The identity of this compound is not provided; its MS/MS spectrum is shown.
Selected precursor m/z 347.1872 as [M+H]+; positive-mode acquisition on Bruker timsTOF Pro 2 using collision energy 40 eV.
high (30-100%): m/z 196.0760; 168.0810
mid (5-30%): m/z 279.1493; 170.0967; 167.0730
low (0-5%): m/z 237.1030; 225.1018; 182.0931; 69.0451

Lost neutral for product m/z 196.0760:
C8H13N3
From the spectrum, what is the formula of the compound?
C21H22N4O
Which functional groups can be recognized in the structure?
amide, benzene ring, pyridine, piperidine, imidazole
Report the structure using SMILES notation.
C1CC1c1cc(C(=O)N2CCC(n3ccnc3)CC2)c2ccccc2n1
Molecule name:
2-cyclopropyl-4-[4-(1H-imidazol-1-yl)piperidine-1-carbonyl]quinoline
